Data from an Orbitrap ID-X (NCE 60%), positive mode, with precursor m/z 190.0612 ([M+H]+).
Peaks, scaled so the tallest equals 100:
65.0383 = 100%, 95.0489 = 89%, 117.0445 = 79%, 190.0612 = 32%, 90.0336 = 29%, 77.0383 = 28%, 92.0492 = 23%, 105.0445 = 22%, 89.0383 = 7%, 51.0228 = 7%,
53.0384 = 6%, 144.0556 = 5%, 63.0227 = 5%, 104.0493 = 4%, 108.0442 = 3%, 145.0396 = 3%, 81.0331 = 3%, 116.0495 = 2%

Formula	C9H7N3O2
Smiles	O=C(O)c1ncn(-c2ccccc2)n1
